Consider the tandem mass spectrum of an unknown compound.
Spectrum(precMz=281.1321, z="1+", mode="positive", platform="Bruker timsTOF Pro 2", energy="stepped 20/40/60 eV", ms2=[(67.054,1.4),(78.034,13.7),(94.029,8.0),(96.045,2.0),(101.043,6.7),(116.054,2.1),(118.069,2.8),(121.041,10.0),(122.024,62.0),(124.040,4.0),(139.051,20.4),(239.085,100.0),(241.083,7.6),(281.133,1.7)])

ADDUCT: [M+H]+
NEUTRAL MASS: 280.1245
PRECURSOR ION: C14H21N2O2S+
FRAGMENTS: 239.085 C11H15N2O2S+; 139.051 C6H7N2O2+; 122.024 C6H4NO2+; 121.041 C6H5N2O+; 78.034 C5H4N+
NEUTRAL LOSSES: C3H6 (propene) to 239.085
FORMULA: C14H20N2O2S
RDBE: 6
GROUPS: amide, thioether, pyridine
SMILES: CC(C)Oc1ccc(C(=O)NC2CCSCC2)cn1
